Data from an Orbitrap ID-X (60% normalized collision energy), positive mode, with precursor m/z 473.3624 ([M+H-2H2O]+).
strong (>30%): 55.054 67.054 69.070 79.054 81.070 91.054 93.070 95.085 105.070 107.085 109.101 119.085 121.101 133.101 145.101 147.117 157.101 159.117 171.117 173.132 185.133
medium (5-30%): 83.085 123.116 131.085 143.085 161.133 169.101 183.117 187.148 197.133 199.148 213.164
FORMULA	C30H52O6
SMILES	CC(C)(O)C(O)CCC(CO)C1CCC2(C)C3=C(CC(O)C12C)C1(C)CC(O)C(O)C(C)(C)C1CC3
NAME	Fasciculol C
